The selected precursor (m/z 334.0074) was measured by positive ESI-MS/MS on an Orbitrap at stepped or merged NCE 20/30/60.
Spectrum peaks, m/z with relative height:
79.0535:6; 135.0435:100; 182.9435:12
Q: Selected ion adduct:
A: [M+H]+
Q: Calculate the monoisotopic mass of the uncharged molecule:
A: 333.0001
Q: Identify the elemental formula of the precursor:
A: C15H13BrNO3+
Q: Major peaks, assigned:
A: 182.9435 C7H4BrO+; 135.0435 C8H7O2+; 79.0535 C6H7+
Q: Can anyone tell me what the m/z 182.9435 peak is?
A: C7H4BrO+
Q: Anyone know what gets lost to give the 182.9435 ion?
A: C8H9NO2
Q: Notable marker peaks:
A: 135.0435 = methylenedioxybenzyl or methoxybenzoyl
Q: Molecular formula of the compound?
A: C15H12BrNO3
Q: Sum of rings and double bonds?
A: 10
Q: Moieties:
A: amide; benzene ring; aryl bromide
Q: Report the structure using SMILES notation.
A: O=C(NCc1ccc2c(c1)OCO2)c1cccc(Br)c1
